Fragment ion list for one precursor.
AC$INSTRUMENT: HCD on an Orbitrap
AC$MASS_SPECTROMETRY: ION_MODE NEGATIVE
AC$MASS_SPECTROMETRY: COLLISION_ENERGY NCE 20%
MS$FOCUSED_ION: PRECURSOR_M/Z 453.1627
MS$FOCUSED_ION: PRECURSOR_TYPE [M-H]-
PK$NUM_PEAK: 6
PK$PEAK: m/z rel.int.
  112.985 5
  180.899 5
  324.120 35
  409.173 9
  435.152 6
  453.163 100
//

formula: C20H22N8O5
class: Organic acids and derivatives > Carboxylic acids and derivatives > Amino acids, peptides, and analogues
smiles: CN(Cc1cnc2nc(N)nc(N)c2n1)c1ccc(C(=O)NC(CCC(=O)O)C(=O)O)cc1
name: methotrexate
